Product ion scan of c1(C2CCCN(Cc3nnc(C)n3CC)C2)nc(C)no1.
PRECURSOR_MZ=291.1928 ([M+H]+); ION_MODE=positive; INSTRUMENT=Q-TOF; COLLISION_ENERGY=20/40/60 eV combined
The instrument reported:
strong (>30%): 180.114 [C9H14N3O+]
medium (5-30%): 69.046 [C3H5N2+] 96.081 [C6H10N+] 124.076 [C7H10NO+] 137.072 [C7H9N2O+] 291.194 [C14H23N6O+]
weak (<5%): 83.025 [C3H3N2O+] 112.088 [C5H10N3+]
